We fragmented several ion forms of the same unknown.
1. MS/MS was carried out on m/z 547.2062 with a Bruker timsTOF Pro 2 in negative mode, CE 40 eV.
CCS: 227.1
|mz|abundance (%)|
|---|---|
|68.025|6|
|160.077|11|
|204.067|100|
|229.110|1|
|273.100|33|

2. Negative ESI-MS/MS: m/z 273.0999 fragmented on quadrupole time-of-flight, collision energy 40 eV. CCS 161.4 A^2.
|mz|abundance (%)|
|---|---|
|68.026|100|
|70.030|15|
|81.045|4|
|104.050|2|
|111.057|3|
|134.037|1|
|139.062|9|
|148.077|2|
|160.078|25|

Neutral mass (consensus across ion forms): 274.1067 from 547.2062 as [2M-H]-; 274.1072 from 273.0999 as [M-H]-
Formula: C13H14N4O3
Fragments: from the [M-H]- precursor, 160.078 C10H10NO-, 139.062 C5H7N4O-, 81.045 C4H5N2-, 70.030 C3H4NO-, 68.026 C2H2N3-
Smiles: O=C(CCn1ccnn1)NCc1cccc(C(=O)O)c1
